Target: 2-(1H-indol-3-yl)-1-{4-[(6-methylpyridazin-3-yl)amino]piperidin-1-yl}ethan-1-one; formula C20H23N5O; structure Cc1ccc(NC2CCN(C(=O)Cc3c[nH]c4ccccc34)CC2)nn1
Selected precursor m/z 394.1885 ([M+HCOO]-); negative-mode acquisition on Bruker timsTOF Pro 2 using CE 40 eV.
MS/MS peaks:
108.051 | 116 / 108.056 | 71 / 128.052 | 93 C9H6N- / 156.046 | 301 C10H6NO- / 157.053 | 89 / 191.131 | 999 C10H15N4- / 348.176 | 56 / 348.182 | 371
